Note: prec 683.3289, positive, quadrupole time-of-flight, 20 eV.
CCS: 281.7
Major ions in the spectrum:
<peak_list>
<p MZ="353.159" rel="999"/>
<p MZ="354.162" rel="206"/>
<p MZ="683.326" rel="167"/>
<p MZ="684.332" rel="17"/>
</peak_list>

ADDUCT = [2M+Na]+
FORMULA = C17H22N4O3
